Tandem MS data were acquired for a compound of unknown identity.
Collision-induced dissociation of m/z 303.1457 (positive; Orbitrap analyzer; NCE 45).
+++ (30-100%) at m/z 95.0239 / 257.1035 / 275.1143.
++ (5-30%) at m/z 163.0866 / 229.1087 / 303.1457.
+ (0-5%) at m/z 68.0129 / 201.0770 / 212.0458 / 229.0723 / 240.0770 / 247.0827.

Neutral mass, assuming [M+H]+: 303.1457 - 1.0073 = 302.1384 Da.
Filtering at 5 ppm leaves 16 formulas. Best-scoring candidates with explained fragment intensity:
C7H20ClFN8O2 +0.8 ppm, 76%
C8H24ClN6O2P -0.9 ppm, 78%
C15H18N4O3 +1.8 ppm, 97%
C10H19ClN8O +4.6 ppm, 97%
Coverage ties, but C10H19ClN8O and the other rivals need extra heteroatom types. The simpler C15H18N4O3 is right (+1.8 ppm; RDBE 9).
Main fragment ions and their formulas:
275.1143 C13H15N4O3+, loss of ethylene (C2H4)
257.1035 C13H13N4O2+, loss of ethanol (C2H6O)
240.0770 C13H10N3O2+, loss of C2H9NO
229.1087 C12H13N4O+, loss of C3H6O2
229.0723 C11H9N4O2+, loss of C4H10O
212.0458 C11H6N3O2+, loss of C4H13NO
Fragments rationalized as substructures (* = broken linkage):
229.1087 *c1cnc(Nc2ccc(OCC)cc2)nc1N
Assigned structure CCOC(=O)c1cnc(Nc2ccc(OCC)cc2)nc1N; molecular formula C15H18N4O3.
